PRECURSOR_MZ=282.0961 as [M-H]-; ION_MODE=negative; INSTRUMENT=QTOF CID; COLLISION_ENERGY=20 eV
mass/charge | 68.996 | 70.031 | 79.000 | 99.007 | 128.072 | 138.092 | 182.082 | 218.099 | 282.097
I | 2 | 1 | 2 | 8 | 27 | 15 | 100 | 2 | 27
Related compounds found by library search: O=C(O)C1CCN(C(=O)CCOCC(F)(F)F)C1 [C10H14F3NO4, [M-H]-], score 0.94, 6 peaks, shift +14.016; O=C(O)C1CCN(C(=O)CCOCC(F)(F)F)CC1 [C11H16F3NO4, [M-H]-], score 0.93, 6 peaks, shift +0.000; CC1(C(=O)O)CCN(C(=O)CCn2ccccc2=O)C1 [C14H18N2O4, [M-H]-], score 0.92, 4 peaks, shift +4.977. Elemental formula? C11H16F3NO4. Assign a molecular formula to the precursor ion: C11H15F3NO4-. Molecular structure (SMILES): CC1(C(=O)O)CCN(C(=O)CCOCC(F)(F)F)C1.
